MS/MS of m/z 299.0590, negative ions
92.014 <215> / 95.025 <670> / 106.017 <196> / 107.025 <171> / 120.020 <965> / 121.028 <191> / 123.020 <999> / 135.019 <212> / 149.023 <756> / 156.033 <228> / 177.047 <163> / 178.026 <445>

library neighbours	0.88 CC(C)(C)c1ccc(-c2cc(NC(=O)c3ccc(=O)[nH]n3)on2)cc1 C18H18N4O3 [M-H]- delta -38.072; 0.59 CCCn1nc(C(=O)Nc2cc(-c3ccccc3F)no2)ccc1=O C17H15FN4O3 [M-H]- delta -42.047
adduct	[M-H]-
candidate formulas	C14H9FN4O3 (+1.4 ppm), C10H18Cl2N2O4 (+6.4 ppm), C9H18ClN2O5P (+7.0 ppm), C8H14ClFN4O5 (+8.7 ppm), C12H8F4N4O (+9.5 ppm); 54 CHNOPSFCl formulas within 10 ppm
formula	C14H9FN4O3
precursor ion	C14H8FN4O3-
smiles	O=C(Nc1cc(-c2ccccc2F)no1)c1ccc(=O)[nH]n1
name	N-[3-(2-fluorophenyl)-1,2-oxazol-5-yl]-6-oxo-1,6-dihydropyridazine-3-carboxamide
instrument	Bruker timsTOF Pro 2
collision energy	40 eV
ccs	168.9
